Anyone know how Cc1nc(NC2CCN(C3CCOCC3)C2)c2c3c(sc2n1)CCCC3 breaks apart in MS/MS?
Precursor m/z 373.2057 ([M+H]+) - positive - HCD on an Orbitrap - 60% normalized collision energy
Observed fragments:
**LARGE (over 30%)** 70.0649,244.0902
**MEDIUM (5 to 30%)** 55.0541,67.0540,82.0649,84.0805,110.0962,205.0793,220.0903,260.1214,272.1217,373.2062
